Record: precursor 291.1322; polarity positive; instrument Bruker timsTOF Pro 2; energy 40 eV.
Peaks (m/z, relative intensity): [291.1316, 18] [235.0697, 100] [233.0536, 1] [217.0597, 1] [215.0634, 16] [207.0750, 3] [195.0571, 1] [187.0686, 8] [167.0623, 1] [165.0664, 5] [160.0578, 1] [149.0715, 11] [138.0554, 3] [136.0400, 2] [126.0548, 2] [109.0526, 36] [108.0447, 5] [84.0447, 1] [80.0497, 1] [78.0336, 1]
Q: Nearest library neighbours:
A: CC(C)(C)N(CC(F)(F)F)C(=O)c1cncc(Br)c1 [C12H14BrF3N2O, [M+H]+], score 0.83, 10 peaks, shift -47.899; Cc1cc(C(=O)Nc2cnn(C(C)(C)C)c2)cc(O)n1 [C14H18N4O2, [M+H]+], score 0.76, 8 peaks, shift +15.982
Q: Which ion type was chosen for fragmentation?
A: [M+H]+
Q: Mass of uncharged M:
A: 290.1242
Q: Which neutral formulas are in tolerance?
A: C13H17F3N2O2 (+2.5 ppm), C11H22F3O3P (-3.2 ppm), C13H20F2N2OS (-5.2 ppm); 26 CHNOPSFCl formulas within 10 ppm
Q: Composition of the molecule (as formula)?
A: C13H17F3N2O2
Q: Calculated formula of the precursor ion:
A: C13H18F3N2O2+
Q: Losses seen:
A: C4H8 (butene) to 235.0697
Q: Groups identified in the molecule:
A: amide, pyridine, trifluoromethyl
Q: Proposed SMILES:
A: CC(C)CN(CC(F)(F)F)C(=O)c1ccn(C)c(=O)c1
Q: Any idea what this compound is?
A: 1-methyl-N-(2-methylpropyl)-2-oxo-N-(2,2,2-trifluoroethyl)-1,2-dihydropyridine-4-carboxamide
